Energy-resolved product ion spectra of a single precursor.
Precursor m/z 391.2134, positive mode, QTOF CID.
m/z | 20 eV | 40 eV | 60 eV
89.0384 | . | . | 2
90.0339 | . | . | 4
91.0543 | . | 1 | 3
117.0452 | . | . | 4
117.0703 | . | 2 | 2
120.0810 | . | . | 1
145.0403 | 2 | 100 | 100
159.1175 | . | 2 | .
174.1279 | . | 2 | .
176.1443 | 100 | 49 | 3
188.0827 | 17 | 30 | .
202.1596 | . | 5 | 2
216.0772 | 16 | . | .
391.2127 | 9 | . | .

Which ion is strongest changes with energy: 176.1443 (C12H18N+) at the low end, 145.0403 (C8H5N2O+) at the high end.
Adduct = [M+H]+
Fragments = 216.0772 C11H10N3O2+; 188.0827 C10H10N3O+; 176.1443 C12H18N+; 145.0403 C8H5N2O+
Formula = C23H26N4O2
Name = N-[1-(3,3-dimethyl-4-phenylpyrrolidin-1-yl)-1-oxopropan-2-yl]-2H-indazole-3-carboxamide
Smiles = CC(NC(=O)c1[nH]nc2ccccc12)C(=O)N1CC(c2ccccc2)C(C)(C)C1
